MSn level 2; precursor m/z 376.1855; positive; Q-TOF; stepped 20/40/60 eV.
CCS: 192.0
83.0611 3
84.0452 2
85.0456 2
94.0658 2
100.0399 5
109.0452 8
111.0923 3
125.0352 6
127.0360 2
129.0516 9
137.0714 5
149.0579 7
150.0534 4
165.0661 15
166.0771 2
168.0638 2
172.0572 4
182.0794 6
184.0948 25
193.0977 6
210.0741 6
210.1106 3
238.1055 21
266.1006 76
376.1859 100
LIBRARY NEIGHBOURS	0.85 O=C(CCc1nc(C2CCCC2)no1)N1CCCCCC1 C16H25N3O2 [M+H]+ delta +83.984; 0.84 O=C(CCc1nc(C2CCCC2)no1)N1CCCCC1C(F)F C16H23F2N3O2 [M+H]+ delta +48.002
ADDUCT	[M+H]+
FORMULA	C17H24F3N3O3
FRAGMENTS	238.1055 C10H15F3NO2+, 184.0948 C7H13F3NO+, 165.0661 C8H9N2O2+, 149.0579 C7H8F3+, 129.0516 C7H7F2+
SMILES	O=C(CCc1nc(C2CCCC2)no1)N1CCC(C(O)C(F)(F)F)CC1
NAME	3-(3-cyclopentyl-1,2,4-oxadiazol-5-yl)-1-[4-(2,2,2-trifluoro-1-hydroxyethyl)piperidin-1-yl]propan-1-one
